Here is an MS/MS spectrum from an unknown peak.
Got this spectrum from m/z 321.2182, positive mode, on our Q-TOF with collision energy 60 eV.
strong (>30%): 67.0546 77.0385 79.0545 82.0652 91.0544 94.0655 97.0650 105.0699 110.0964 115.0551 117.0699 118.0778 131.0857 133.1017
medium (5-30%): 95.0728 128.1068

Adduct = [M+H]+
Neutral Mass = 320.2100
Precursor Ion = C18H29N2O3+
Fragments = 133.1017 C10H13+, 131.0857 C10H11+, 105.0699 C8H9+, 97.0650 C6H9O+, 82.0652 C5H8N+
Formula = C18H28N2O3
Rdbe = 6
Groups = alcohol; urea; benzene ring
Smiles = Cc1cccc(C)c1CCNC(=O)N(C)CC1(O)CCOCC1
Name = 1-[2-(2,6-dimethylphenyl)ethyl]-3-[(4-hydroxyoxan-4-yl)methyl]-3-methylurea
